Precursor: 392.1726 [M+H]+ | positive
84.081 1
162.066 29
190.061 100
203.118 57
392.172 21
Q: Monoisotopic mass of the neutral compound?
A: 391.1644
Q: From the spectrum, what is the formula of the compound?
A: C21H21N5O3
Q: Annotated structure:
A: Cc1[nH]c2ccnn2c(=O)c1CC(=O)N1CCC(Oc2cccc(C#N)c2)CC1
Q: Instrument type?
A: Bruker timsTOF Pro 2
Q: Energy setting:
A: 20 eV
Q: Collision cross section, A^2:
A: 188.2
